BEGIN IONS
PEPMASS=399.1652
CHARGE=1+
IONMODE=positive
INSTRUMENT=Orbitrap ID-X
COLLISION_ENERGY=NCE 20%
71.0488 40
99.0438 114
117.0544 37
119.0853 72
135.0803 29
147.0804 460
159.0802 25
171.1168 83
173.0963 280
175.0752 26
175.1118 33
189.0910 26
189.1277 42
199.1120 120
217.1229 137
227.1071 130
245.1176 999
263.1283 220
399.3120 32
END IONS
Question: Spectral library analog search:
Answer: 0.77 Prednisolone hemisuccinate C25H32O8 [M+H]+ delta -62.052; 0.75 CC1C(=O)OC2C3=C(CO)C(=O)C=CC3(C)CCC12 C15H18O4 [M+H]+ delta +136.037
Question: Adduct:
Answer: [M+H]+
Question: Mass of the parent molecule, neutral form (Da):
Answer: 398.1577
Question: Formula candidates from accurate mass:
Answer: C19H26O9 (+0.6 ppm), C20H28ClFN2OS (-3.9 ppm), C18H29F3O2S2 (+4.6 ppm); 68 CHNOPSFCl formulas within 5 ppm
Question: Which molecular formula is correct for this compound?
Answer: C19H26O9
Question: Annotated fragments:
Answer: 263.1283 C15H19O4+; 245.1176 C15H17O3+; 227.1071 C15H15O2+; 217.1229 C14H17O2+; 199.1120 C14H15O+; 173.0963 C12H13O+; 147.0804 C10H11O+; 99.0438 C5H7O2+
Question: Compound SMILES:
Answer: C=C(COC(=O)C(O)C(O)CO)C12OC1C1(C)C(=CC2=O)C(O)C(O)CC1C
